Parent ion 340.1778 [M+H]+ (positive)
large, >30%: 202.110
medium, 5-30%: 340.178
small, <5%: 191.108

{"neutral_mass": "339.1695", "formula": "C18H21N5O2", "fragments": "202.110 C10H12N5+", "smiles": "C1(c2ccc(OC)cc2OC)CCCN1c1ncnc2c1cnn2C", "instrument": "Bruker timsTOF Pro 2", "collision_energy": "20 eV", "ccs": "178.4"}
